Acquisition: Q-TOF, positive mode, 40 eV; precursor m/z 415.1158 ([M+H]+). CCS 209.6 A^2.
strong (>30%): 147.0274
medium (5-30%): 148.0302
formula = C21H22N2O3S2
precursor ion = C21H23N2O3S2+
smiles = c1cc(C(=O)N2CCN(Cc3csc4ccccc34)CC2)ccc1S(C)(=O)=O
name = 1-[(1-benzothiophen-3-yl)methyl]-4-(4-methanesulfonylbenzoyl)piperazine
